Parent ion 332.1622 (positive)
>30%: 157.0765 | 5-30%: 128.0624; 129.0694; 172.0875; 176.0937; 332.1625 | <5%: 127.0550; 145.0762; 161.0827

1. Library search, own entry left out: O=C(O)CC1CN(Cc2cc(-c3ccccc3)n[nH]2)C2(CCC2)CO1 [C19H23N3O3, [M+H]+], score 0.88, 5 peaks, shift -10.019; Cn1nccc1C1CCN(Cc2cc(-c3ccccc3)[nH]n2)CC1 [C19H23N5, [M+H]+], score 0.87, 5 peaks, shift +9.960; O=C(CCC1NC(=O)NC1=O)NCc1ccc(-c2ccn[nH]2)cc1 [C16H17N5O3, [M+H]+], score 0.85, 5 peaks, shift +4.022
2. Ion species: [M+H]+
3. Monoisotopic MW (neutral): 331.1545
4. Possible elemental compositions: C18H17N7 (+1.1 ppm), C12H24F3N3O2S (+2.4 ppm), C9H26ClN7O2S (-2.4 ppm), C10H18FN9O3 (+9.8 ppm), C16H27Cl2N3 (-9.9 ppm); 44 CHNOPSFCl formulas within 10 ppm
5. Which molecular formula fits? C18H17N7
6. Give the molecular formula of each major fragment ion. 176.0937 C8H10N5+, 172.0875 C10H10N3+, 157.0765 C10H9N2+, 145.0762 C9H9N2+
7. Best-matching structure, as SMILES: c1cc(-c2ccc(CNc3ccc4nnc(C5CC5)n4n3)cc2)[nH]n1
8. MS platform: Bruker timsTOF Pro 2
9. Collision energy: 40 eV
10. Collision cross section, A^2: 185.6
